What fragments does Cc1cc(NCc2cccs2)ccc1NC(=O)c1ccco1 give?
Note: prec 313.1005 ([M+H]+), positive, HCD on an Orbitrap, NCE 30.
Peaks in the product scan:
Mass | RA | Annotation
:-: | :-: | :-:
97.010 | 100 | C5H5S+
136.075 | 3 | C8H10NO+
161.071 | 17 | C9H9N2O+
185.060 | 4 | C12H9O2+
201.102 | 3 | C12H13N2O+
202.068 | 2 | C12H12NS+
216.089 | 8 | C12H12N2O2+
229.097 | 22 | C13H13N2O2+
